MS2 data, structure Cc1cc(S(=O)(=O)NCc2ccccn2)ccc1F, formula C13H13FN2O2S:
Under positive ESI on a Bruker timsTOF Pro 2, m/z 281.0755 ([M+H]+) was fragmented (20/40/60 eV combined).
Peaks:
m/z (Th)	intensity	ion
281.076	1.00	C13H14FN2O2S+
263.065	0.24	C13H12FN2OS+
173.007	0.07	C7H6FO2S+
171.023	0.03	C6H7N2O2S+
157.013	0.07	C7H6FOS+
137.051	0.04
109.045	0.78	C7H6F+
107.061	0.21	C6H7N2+
92.050	0.59	C6H6N+
89.038	0.03	C7H5+
83.029	0.29
80.050	0.08	C5H6N+
79.042	0.02	C5H5N+
65.039	0.06
Ion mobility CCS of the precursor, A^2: 161.5
